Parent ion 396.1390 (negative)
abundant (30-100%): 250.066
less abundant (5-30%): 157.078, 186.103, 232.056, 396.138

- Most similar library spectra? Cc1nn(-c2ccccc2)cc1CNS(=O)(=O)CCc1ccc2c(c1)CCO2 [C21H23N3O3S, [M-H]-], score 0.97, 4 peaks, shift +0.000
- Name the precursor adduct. [M-H]-
- Neutral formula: C21H23N3O3S
- Proposed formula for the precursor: C21H22N3O3S-
- Major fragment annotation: 232.056 C11H10N3OS-; 186.103 C11H12N3-; 157.078 C10H9N2-
- functional_groups: sulfonamide; benzene ring; pyrazole
- Molecular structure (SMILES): Cn1cc(CNS(=O)(=O)CCc2ccc3c(c2)CCO3)c(-c2ccccc2)n1
- MS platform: Bruker timsTOF Pro 2
- Which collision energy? 20 eV
- CCS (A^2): 197.2
